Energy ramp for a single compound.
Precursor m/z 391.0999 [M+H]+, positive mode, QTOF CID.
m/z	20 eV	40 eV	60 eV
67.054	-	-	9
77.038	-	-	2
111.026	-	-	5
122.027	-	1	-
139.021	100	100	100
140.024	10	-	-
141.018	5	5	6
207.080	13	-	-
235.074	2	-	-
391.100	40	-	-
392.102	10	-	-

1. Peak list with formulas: 207.080 C7H15N2O3S+; 139.021 C7H7OS+
2. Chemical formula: C15H22N2O6S2
3. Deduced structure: Cc1cc(C(=O)N2CCOC(CN(CC(=O)O)S(C)(=O)=O)C2)sc1C
